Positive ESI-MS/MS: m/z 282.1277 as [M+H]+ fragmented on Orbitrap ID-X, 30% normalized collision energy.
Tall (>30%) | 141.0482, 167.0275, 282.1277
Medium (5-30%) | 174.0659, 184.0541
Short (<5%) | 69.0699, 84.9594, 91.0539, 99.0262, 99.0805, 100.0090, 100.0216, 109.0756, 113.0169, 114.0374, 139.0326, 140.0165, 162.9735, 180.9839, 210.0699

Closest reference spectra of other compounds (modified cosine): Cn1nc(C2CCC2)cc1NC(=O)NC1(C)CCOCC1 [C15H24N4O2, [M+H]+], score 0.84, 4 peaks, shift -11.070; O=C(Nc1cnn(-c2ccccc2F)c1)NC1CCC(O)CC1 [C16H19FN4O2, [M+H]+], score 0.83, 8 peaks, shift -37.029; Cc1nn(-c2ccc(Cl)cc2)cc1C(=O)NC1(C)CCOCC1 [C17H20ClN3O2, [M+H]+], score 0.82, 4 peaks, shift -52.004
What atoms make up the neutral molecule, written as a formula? C13H19N3O2S
Precursor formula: C13H20N3O2S+
Best-matching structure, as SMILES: CC(NC(=O)c1cnc(NC2CC2)s1)C1CCOC1
